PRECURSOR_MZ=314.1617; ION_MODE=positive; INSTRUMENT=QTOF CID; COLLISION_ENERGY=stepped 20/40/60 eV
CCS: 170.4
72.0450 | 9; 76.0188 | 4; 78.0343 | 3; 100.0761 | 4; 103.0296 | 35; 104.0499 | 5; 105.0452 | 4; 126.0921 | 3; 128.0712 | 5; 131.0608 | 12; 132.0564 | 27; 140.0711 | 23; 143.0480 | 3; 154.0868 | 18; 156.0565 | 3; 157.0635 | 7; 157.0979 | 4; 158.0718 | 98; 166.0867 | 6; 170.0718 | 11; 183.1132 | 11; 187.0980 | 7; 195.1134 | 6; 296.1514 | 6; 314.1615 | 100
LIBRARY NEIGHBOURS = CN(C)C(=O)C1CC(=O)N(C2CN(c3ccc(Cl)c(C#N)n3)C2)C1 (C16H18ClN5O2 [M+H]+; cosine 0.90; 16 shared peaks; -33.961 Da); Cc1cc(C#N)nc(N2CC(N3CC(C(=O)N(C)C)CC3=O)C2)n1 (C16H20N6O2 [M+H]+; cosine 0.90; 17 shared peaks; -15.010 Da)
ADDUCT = [M+H]+
FORMULA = C16H19N5O2
PRECURSOR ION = C16H20N5O2+
FRAGMENTS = 183.1132 C9H15N2O2+, 170.0718 C10H8N3+, 158.0718 C9H8N3+, 154.0868 C8H12NO2+, 140.0711 C7H10NO2+, 132.0564 C7H6N3+, 131.0608 C8H7N2+, 103.0296 C6H3N2+
RDBE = 10
SMILES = CN(C)C(=O)C1CC(=O)N(C2CN(c3cccc(C#N)n3)C2)C1
NAME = 1-[1-(6-cyanopyridin-2-yl)azetidin-3-yl]-N,N-dimethyl-5-oxopyrrolidine-3-carboxamide
